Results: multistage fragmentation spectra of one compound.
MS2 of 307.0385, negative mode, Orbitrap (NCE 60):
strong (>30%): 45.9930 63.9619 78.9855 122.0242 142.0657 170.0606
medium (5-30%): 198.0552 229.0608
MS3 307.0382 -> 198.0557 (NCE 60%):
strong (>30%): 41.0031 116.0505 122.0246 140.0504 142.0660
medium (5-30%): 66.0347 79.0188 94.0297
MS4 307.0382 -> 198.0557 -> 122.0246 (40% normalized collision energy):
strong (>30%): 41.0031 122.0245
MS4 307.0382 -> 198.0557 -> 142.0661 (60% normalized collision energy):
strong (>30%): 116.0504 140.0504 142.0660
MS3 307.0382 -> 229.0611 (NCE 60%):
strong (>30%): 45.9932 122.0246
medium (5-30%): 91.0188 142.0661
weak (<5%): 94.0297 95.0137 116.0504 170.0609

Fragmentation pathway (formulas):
C13H11N2O5S- -(CH3NO3S)-> C12H8NO2- -(C6H4)-> C6H4NO2-
C13H11N2O5S- -(CH3NO3S)-> C12H8NO2- -(C2O2)-> C10H8N-
C13H11N2O5S- -(CH2O2S)-> C12H9N2O3-
Q: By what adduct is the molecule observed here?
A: [M-H]-
Q: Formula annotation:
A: C13H12N2O5S
Q: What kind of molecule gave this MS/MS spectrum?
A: Benzenoids > Benzene and substituted derivatives > Diphenylethers
Q: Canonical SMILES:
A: O=S(C)(=O)Nc1ccc([N+](=O)[O-])cc1Oc1ccccc1
Q: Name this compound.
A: nimesulide
